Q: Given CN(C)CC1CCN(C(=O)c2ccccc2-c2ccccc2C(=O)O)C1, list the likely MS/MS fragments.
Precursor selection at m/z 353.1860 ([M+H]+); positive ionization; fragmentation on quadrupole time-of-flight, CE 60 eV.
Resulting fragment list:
127.0547 / 3
151.0548 / 22 C12H7+
152.0624 / 96 C12H8+
153.0700 / 100 C12H9+
165.0706 / 2 C13H9+
179.0492 / 5 C13H7O+
181.0653 / 41 C13H9O+
CCS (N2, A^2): 176.2
